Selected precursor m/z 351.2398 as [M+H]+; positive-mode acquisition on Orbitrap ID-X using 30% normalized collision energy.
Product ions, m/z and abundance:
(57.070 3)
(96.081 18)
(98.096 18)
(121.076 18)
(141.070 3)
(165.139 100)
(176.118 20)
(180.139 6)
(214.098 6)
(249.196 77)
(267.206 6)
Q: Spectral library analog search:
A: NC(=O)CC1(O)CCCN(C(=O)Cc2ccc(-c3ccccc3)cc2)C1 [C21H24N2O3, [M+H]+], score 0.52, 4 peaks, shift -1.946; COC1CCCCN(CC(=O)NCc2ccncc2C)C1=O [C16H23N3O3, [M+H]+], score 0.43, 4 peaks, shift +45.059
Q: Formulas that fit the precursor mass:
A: C18H30N4O3 (+2.1 ppm), C16H35N2O4P (-2.6 ppm), C16H32F2N4S (+2.7 ppm), C18H38O2S2 (+3.4 ppm); 9 CHNOPSFCl formulas within 5 ppm
Q: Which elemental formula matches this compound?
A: C18H30N4O3
Q: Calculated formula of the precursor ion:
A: C18H31N4O3+
Q: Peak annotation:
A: 249.196 C15H25N2O+; 176.118 C10H14N3+; 165.139 C10H17N2+; 121.076 C7H9N2+; 98.096 C6H12N+
Q: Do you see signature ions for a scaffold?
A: 57.070 = butyl cation
Q: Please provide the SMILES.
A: Cc1noc(C2CC(O)CN2CC2CCN(C(=O)CC(C)C)CC2)n1
